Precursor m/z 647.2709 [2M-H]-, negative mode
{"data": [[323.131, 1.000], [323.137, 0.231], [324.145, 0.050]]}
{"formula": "C18H17FN4O", "instrument": "Bruker timsTOF Pro 2", "collision_energy": "20 eV", "ccs": "260.9"}
